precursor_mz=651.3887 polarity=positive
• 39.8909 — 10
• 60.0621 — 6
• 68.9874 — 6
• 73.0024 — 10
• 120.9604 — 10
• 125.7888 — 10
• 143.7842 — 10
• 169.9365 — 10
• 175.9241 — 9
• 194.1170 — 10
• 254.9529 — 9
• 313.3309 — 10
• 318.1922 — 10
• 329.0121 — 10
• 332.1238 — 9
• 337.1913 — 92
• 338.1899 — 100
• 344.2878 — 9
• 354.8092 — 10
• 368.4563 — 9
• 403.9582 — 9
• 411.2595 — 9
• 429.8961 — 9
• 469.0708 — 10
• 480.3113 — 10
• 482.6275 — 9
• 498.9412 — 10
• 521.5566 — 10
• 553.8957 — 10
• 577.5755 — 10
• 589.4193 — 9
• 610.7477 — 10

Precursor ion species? [2M+Na]+. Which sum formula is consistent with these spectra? C19H26N2O2. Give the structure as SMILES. O=C(CC1=CCCCC1)N1CCN(Cc2cccc(O)c2)CC1. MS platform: Bruker timsTOF Pro 2. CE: 60 eV. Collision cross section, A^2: 268.4.
